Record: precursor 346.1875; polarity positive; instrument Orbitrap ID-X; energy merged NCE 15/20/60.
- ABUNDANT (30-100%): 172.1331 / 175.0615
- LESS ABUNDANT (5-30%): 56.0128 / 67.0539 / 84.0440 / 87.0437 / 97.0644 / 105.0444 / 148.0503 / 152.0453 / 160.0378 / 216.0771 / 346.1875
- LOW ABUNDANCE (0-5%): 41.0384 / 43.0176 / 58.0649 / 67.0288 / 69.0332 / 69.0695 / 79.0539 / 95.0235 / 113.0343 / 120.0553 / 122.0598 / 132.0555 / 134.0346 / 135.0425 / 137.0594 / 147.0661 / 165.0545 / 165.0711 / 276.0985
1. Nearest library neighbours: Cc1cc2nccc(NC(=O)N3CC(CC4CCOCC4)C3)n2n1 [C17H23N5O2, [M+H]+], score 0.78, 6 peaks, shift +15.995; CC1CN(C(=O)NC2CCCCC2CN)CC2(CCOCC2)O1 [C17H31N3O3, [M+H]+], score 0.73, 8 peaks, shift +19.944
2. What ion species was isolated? [M+H]+
3. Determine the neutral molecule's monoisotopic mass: 345.1801
4. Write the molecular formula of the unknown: C17H23N5O3
5. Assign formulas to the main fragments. 175.0615 C8H7N4O+, 172.1331 C9H18NO2+, 160.0378 C7H4N4O+
6. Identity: 2-methyl-N-{2-methylpyrazolo[1,5-a]pyrimidin-7-yl}-1,9-dioxa-4-azaspiro[5.5]undecane-4-carboxamide
7. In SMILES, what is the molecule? c1c(C)nn2c(NC(=O)N3CC(C)OC4(CCOCC4)C3)ccnc12
